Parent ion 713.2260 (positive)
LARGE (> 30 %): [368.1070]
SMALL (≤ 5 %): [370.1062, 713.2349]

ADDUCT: [2M+Na]+
NEUTRAL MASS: 345.1176
FORMULA: C19H17F2NO3
PRECURSOR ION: C38H34F4N2NaO6+
INSTRUMENT: Bruker timsTOF Pro 2
COLLISION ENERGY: 20 eV
CCS: 251.5
